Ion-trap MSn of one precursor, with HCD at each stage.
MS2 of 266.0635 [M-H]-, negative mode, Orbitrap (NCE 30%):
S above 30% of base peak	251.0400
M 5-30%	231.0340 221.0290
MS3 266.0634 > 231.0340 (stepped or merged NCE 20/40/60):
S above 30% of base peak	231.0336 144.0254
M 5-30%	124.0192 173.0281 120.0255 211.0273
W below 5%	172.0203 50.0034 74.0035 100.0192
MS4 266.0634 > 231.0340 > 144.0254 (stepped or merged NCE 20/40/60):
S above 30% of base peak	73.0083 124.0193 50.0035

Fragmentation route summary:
C13H10F2NO3- -(CH4F)-> C12H6FNO3-
{"formula": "C13H11F2NO3", "smiles": "c1(F)cc(F)ccc1-c1[nH]cc(C(=O)OC)c1OC"}
